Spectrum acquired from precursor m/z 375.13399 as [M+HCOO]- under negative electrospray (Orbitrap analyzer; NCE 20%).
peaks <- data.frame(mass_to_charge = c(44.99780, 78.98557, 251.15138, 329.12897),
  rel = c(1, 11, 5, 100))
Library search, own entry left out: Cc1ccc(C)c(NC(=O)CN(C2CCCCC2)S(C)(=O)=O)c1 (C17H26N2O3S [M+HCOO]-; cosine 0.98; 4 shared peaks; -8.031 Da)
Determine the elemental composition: C13H22N4O4S
Main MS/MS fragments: 329.12897 C13H21N4O4S-; 251.15138 C12H19N4O2-; 78.98557 CH3O2S-
Top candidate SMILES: CN(CC(=O)Nc1cnn(CC2CCOCC2)c1)S(C)(=O)=O
